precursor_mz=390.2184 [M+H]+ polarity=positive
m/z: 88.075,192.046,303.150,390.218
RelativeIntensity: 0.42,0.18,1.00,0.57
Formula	C21H28FN3O3
Neutral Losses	C4H9NO (morpholine) to 303.150
Groups	amide, lactam, tertiary amine, benzene ring, morpholine, aryl fluoride
Smiles	O=C1CCc2cc(C(=O)NCC3(N4CCOCC4)CCCCC3)c(F)cc2N1
Instrument	Orbitrap ID-X
Collision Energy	20% (normalized)
